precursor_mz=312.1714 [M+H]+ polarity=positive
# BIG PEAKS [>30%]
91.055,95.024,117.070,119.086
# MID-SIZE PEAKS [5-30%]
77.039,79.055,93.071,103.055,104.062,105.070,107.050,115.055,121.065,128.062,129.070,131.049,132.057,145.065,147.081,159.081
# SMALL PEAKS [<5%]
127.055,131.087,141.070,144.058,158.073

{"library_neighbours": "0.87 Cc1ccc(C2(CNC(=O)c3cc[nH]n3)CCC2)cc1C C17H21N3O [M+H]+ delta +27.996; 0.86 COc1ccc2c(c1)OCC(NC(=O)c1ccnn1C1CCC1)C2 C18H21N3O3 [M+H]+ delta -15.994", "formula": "C18H21N3O2", "fragments": "132.057 C7H6N3+; 119.086 C9H11+; 117.070 C9H9+; 115.055 C9H7+; 103.055 C8H7+; 95.024 C4H3N2O+; 91.055 C7H7+; 77.039 C6H5+", "smiles": "Cc1cccc2c1OCC(NC(=O)c1ccnn1C1CCC1)C2", "instrument": "Bruker timsTOF Pro 2", "collision_energy": "60 eV", "ccs": "180.0"}
